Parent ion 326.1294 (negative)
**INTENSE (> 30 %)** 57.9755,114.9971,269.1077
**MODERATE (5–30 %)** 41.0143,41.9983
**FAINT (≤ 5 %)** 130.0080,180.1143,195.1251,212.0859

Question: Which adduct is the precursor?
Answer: [M-H]-
Question: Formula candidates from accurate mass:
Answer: C11H15F2N9O (-0.3 ppm), C13H21N5O3S (+0.5 ppm), C12H23ClFN3O4 (+1.7 ppm), C14H14FN9 (+3.2 ppm); 21 CHNOPSFCl formulas within 5 ppm
Question: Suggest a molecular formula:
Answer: C13H21N5O3S
Question: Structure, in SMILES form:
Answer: CNC(=O)NC(=O)CSc1nnc(CN2CCC(C)CC2)o1
Question: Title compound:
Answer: N-methyl-N'-[({5-[(4-methyl-1-piperidinyl)methyl]-1,3,4-oxadiazol-2-yl}sulfanyl)acetyl]urea
Question: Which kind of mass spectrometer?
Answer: Orbitrap ID-X, MSn scans merged into one pseudo-MS2
Question: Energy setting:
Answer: merged NCE 15/20/40/60
